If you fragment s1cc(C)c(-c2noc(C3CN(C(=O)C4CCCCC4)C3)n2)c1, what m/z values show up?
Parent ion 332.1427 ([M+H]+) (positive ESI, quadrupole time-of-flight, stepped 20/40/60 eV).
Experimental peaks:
TALL (over 30%): 83.086, 193.043, 222.070, 332.143 | MEDIUM (5 to 30%): 111.081, 122.006, 139.033 | SHORT (up to 5%): 151.034
CCS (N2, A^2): 188.4
